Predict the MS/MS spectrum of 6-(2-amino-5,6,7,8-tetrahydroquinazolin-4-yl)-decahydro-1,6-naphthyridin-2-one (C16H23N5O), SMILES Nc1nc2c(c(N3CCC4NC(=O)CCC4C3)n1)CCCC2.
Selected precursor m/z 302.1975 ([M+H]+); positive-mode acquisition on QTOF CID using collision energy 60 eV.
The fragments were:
[77.0390] 28 C6H5+, [79.0547] 40 C6H7+, [81.0704] 23 C6H9+, [108.0812] 25 C7H10N+, [121.0764] 20 C7H9N2+, [135.0920] 72 C8H11N2+, [148.0866] 50 C8H10N3+, [160.0846] 18, [162.0900] 20, [163.0980] 28 C8H11N4+, [165.1136] 17 C8H13N4+, [177.1138] 100 C9H13N4+, [187.0989] 20 C10H11N4+, [189.1145] 17 C10H13N4+, [201.1138] 33 C11H13N4+, [203.1296] 18 C11H15N4+
Ion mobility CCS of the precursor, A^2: 174.8
